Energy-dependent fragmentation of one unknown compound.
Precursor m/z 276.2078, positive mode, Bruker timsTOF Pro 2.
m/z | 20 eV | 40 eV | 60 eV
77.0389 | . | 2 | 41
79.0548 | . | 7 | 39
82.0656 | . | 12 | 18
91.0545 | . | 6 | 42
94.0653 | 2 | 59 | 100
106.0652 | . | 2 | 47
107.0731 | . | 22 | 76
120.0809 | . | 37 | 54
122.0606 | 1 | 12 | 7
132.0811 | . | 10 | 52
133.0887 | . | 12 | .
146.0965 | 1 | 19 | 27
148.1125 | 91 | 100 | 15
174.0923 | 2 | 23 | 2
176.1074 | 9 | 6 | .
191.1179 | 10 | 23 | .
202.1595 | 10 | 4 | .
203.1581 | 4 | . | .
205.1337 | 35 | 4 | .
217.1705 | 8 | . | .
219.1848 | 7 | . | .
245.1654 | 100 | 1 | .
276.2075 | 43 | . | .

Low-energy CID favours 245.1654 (C15H21N2O+), whereas high-energy CID favours 94.0653 (C6H8N+).
1. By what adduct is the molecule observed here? [M+H]+
2. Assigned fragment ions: 245.1654 C15H21N2O+; 205.1337 C12H17N2O+; 191.1179 C11H15N2O+; 174.0923 C11H12NO+; 148.1125 C10H14N+; 146.0965 C10H12N+; 133.0887 C9H11N+; 132.0811 C9H10N+
3. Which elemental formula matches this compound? C16H25N3O
4. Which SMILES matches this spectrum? CNC(=O)c1ccc(C2CCCCN2CC2CC2)n1C
